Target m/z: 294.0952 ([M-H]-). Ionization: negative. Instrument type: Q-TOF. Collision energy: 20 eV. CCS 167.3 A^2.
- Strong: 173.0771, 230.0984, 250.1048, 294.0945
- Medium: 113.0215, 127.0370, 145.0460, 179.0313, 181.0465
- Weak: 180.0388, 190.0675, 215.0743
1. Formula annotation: C15H15F2NO3
2. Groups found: carboxylic acid; amide; benzene ring; aryl fluoride
3. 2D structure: O=C(O)CN(C(=O)C1CC1c1cc(F)ccc1F)C1CC1
